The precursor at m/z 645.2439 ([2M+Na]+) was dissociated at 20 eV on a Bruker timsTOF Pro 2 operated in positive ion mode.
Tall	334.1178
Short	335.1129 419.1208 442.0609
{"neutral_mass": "311.1270", "formula": "C17H17N3O3"}
